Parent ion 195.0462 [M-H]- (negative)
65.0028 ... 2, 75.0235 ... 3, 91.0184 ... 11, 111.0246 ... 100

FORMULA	C10H9FO3
FRAGMENTS	111.0246 C6H4FO-; 91.0184 C6H3O-
SMILES	O=C(O)C1(Oc2ccccc2F)CC1
INSTRUMENT	Orbitrap ID-X
COLLISION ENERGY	NCE 60
